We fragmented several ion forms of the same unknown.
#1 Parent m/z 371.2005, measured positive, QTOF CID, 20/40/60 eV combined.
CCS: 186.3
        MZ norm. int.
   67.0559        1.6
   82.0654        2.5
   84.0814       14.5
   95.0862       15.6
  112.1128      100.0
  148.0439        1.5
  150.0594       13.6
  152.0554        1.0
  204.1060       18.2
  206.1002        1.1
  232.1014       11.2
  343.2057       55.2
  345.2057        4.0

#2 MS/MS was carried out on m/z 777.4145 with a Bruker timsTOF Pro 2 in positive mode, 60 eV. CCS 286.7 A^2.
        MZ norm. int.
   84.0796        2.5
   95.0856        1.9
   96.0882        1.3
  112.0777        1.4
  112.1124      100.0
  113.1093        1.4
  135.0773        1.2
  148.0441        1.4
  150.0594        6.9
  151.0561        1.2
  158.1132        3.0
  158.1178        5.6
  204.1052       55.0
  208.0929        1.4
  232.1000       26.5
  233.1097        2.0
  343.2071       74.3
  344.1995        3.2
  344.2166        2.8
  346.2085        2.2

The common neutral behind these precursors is 388.2038 from 371.2005 as [M+H-H2O]+, 388.2036 from 777.4145 as [2M+H]+.
- Molecular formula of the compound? C18H32N2O5S
- Key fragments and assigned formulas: from the [2M+H]+ precursor, 232.1000 C10H18NO3S+; 204.1052 C9H18NO2S+; 158.1178 C8H16NO2+; 150.0594 C5H12NO2S+; 112.1124 C7H14N+
- Structural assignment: CCCCS(=O)(=O)N1CCC(C(=O)NC2(C(=O)O)CCC(C)CC2)CC1
